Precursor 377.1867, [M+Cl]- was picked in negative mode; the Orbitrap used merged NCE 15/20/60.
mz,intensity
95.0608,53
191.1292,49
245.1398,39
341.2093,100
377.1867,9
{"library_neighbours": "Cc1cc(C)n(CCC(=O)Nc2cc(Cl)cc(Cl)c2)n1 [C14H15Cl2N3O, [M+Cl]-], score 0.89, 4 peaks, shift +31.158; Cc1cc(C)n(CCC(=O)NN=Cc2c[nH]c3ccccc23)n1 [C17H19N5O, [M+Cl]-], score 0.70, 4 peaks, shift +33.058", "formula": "C18H26N6O", "fragments": "341.2093 C18H25N6O-; 191.1292 C10H15N4-; 95.0608 C5H7N2-", "neutral_losses": "ClH (hydrogen chloride) to 341.2093", "groups": "amide; piperidine; pyrazole", "name": "1-[3-(5-CYCLOPROPYL-4H-1,2,4-TRIAZOL-3-YL)PIPERIDIN-1-YL]-3-(3,5-DIMETHYL-1H-PYRAZOL-1-YL)PROPAN-1-ONE", "smiles": "Cc1cc(C)n(CCC(=O)N2CCCC(c3n[nH]c(C4CC4)n3)C2)n1"}
